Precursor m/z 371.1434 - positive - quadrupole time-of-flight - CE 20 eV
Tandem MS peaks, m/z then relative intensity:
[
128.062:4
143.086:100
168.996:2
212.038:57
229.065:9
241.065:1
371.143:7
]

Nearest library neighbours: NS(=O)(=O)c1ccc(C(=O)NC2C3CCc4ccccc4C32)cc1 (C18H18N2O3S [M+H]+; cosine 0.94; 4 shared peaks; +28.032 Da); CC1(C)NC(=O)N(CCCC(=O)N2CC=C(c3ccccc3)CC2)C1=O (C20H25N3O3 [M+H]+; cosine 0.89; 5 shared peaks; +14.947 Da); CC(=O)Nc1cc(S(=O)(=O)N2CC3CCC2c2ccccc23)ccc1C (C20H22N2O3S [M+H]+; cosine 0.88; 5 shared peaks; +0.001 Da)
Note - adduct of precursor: [M+H]+
Which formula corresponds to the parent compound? C20H22N2O3S
Product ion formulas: 229.065 C17H9O+; 212.038 C9H10NO3S+; 143.086 C11H11+; 128.062 C10H8+
Tentative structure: c1c(C(=O)NC2C3CCc4ccccc4C32)cccc1S(=O)(=O)N(C)C
State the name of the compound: N-{1H,1aH,2H,3H,7bH-cyclopropa[a]naphthalen-1-yl}-3-(dimethylsulfamoyl)benzamide
